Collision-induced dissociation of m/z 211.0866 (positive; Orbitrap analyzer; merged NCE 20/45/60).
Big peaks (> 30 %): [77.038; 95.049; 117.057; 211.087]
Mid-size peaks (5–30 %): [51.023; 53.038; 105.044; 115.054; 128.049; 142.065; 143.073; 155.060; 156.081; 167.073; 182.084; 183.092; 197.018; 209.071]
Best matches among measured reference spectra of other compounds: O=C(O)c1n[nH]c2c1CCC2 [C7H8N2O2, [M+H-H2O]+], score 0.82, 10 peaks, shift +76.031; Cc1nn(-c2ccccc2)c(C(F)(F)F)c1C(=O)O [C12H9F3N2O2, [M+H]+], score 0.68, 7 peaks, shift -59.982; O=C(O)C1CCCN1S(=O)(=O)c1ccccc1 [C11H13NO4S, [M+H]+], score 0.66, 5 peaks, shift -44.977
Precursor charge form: [M+H-H2O]+
Which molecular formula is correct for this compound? C13H12N2O2
Do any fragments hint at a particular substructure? 77.038 = phenyl
Resolved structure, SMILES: O=C(O)c1nn(-c2ccccc2)c2c1CCC2
